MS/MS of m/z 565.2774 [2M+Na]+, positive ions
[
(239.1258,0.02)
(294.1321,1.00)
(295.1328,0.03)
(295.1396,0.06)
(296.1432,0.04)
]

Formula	C14H17N5O
Fragments	294.1321 C14H17N5NaO+
Instrument	Bruker timsTOF Pro 2
Collision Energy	60 eV
Ccs	241.4
